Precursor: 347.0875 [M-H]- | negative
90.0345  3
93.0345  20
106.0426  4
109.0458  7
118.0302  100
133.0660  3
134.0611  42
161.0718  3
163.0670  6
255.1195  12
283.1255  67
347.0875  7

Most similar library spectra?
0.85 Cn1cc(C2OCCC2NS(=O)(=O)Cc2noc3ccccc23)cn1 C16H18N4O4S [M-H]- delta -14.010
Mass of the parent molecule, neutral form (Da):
348.0944
Formula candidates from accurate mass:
C25H13FO (-0.8 ppm), C17H17FN2O3S (+1.1 ppm), C20H16N2O2S (+4.4 ppm); 109 CHNOPSFCl formulas within 10 ppm
What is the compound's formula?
C17H17FN2O3S
For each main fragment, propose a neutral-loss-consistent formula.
134.0611 C8H8NO-, 118.0302 C7H4NO-, 109.0458 C7H6F-
Assigned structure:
O=S(=O)(Cc1noc2ccccc12)NCCCc1cccc(F)c1
Which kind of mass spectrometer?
Bruker timsTOF Pro 2
Collision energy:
stepped 20/40/60 eV
Collision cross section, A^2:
180.2
